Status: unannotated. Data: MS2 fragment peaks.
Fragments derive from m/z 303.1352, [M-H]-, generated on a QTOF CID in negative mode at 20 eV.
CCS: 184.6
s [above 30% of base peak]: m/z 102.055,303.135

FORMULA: C16H20N2O4
GROUPS: carboxylic acid, amide, lactam, benzene ring
SMILES: CC(C)(NC(=O)Cc1ccc(N2CCCC2=O)cc1)C(=O)O
